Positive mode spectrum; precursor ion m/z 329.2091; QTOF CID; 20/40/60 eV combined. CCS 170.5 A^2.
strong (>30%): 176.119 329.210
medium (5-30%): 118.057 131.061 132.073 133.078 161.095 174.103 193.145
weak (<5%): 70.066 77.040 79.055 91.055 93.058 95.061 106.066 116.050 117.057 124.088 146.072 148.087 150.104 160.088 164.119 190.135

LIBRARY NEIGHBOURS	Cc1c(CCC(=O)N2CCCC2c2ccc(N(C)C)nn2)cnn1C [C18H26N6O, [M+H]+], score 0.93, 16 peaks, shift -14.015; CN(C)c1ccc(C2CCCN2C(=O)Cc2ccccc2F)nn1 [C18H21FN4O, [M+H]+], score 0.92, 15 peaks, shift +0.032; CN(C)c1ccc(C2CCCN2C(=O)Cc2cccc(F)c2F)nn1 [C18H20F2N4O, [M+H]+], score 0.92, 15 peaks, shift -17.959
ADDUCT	[M+H]+
FORMULA	C17H24N6O
PRECURSOR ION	C17H25N6O+
FRAGMENTS	193.145 C10H17N4+, 176.119 C10H14N3+, 174.103 C10H12N3+, 164.119 C9H14N3+, 160.088 C9H10N3+, 133.078 C8H9N2+, 131.061 C8H7N2+, 106.066 C7H8N+
GROUPS	amide, pyrrolidine, pyrazole
SMILES	CN(C)c1ccc(C2CCCN2C(=O)CCc2ccnn2C)nn1
